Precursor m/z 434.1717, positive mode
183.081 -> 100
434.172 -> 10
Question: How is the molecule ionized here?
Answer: [M+H]+
Question: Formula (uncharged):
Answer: C24H23N3O5
Question: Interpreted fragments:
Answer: 183.081 C13H11O+
Question: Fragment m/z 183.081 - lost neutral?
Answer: C11H13N3O4
Question: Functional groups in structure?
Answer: tertiary amine, nitro, carbamate, benzene ring, piperazine
Question: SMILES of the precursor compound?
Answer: O=C(Oc1ccc([N+](=O)[O-])cc1)N1CCN(Cc2cccc(Oc3ccccc3)c2)CC1
Question: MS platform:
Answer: Orbitrap ID-X
Question: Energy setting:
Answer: NCE 20
